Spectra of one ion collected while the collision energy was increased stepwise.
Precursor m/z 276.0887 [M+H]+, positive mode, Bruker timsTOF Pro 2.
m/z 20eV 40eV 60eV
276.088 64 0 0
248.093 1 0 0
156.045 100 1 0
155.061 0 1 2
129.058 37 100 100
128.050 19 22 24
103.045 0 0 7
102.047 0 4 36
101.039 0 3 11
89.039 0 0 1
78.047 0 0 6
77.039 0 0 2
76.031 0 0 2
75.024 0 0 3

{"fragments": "129.058 C9H7N+, 128.050 C9H6N+", "formula": "C15H9N5O", "smiles": "c1ccc2c(-c3nc(-c4cnccn4)no3)ccnc2c1"}
